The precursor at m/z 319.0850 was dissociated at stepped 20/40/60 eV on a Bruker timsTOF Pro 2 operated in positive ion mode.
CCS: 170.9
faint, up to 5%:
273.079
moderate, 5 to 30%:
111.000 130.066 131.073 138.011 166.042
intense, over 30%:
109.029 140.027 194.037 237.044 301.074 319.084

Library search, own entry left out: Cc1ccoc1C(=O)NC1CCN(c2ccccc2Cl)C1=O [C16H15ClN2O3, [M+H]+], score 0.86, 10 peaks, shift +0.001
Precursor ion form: [M+H]+
Possible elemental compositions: C16H15ClN2O3 (+1.9 ppm), C14H17ClF2N2S (+2.6 ppm), C13H19Cl2F3O (+3.8 ppm), C19H11FN2O2 (-8.6 ppm); 75 CHNOPSFCl formulas within 10 ppm
Formula: C16H15ClN2O3
What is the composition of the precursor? C16H16ClN2O3+
Moieties: amide, lactam, benzene ring, furan, aryl chloride
2D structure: Cc1ccc(C(=O)NC2CCN(c3ccccc3Cl)C2=O)o1
